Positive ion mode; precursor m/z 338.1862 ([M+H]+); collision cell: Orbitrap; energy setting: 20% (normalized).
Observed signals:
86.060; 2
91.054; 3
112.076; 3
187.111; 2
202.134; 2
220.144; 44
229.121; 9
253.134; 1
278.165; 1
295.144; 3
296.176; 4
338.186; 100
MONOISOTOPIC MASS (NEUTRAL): 337.1790. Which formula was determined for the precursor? C20H24N3O2+. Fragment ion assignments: 296.176 C18H22N3O+; 220.144 C12H18N3O+; 112.076 C6H10NO+. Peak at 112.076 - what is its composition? C6H10NO+. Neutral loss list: C2H2O (ketene) to 296.176. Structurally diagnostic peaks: 91.054 = benzyl/tropylium. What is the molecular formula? C20H23N3O2. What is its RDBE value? 11. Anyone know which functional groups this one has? amide; aniline nitrogen; benzene ring; piperazine. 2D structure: CC(=O)N1CCN(c2ccccc2NC(=O)Cc2ccccc2)CC1. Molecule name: N-[2-(4-acetylpiperazin-1-yl)phenyl]-2-phenylacetamide.
